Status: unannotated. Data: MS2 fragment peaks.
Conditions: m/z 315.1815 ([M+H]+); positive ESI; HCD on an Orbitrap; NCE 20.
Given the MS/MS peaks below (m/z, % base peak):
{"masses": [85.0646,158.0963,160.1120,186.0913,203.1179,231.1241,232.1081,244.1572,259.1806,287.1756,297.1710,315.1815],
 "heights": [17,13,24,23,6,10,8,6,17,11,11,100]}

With [M+H]+ as the ion type, we get M = 315.1815 - 1.0073 = 314.1742.
Within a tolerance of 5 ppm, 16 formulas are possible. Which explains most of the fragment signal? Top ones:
C17H22N4O2 -0.2 ppm, 100%
C8H24FN8O2P -0.5 ppm, 100%
C9H24ClFN8O -1.1 ppm, 56%
C10H19FN10O +4.7 ppm, 68%
Tied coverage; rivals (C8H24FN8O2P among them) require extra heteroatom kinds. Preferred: C17H22N4O2, -0.2 ppm, RDBE 9.
Key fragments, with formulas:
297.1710 C17H21N4O+, loss of water (H2O)
231.1241 C12H15N4O+, loss of C5H8O
85.0646 C5H9O+, loss of C12H14N4O
Parts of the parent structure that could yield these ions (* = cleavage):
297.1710 *CCCC(*)CNC(=O)c1nnn(-c2c(C)cccc2C)c1C
231.1241 *NC(=O)c1nnn(-c2c(C)cccc2C)c1C
85.0646 *CC1CCCO1
Assigned: 1-(2,6-dimethylphenyl)-5-methyl-N-((tetrahydrofuran-2-yl)methyl)-1H-1,2,3-triazole-4-carboxamide / C17H22N4O2 / Cc1cccc(C)c1-n1nnc(C(=O)NCC2CCCO2)c1C
